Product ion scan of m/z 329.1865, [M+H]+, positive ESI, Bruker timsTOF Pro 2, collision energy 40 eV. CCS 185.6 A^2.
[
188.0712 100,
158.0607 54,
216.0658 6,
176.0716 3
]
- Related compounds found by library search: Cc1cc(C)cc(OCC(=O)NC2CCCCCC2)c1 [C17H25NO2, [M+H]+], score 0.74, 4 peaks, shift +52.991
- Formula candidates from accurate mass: C12H30ClN4O2P (-0.8 ppm), C19H24N2O3 (+1.6 ppm), C14H30FO5P (-6.9 ppm), C17H23F3N2O (+9.1 ppm); 37 CHNOPSFCl formulas within 10 ppm
- Proposed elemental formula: C19H24N2O3
- Top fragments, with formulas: 216.0658 C12H10NO3+, 188.0712 C11H10NO2+, 176.0716 C10H10NO2+, 158.0607 C10H8NO+
- RDBE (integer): 9
- Output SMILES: COc1ccc2ccn(CC(=O)NC3CCCCCC3)c(=O)c2c1
- Proposed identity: N-cycloheptyl-2-(7-methoxy-1-oxo-1,2-dihydroisoquinolin-2-yl)acetamide
